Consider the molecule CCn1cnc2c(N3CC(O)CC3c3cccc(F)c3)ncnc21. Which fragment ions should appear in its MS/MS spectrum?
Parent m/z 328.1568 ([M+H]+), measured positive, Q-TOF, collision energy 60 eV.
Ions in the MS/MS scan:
Less abundant | 93.0327, 106.0407, 127.0549, 135.0552, 136.0623, 151.0624, 178.0730 [C7H8N5O+]
Abundant | 119.0360, 120.0433, 121.0537, 146.0567, 148.0681 [C10H9F+], 149.0754 [C10H10F+], 161.0467 [C7H5N4O+], 172.0629
